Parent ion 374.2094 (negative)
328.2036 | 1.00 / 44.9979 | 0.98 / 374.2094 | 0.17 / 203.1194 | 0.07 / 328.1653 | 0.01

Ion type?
[M+HCOO]-
Monoisotopic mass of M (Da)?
329.2103
Formula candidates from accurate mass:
C16H28FN3O3 (-0.8 ppm), C19H27N3O2 (+2.6 ppm), C9H28FN9OS (-2.9 ppm); 12 CHNOPSFCl formulas within 5 ppm
Q: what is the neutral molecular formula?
C19H27N3O2
Q: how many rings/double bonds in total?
8
Inferred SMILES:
O=C(Nc1cccc(C(=O)N2CCCCC2)c1)NC1CCCCC1
Instrument:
Orbitrap ID-X
Collision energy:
NCE 15%
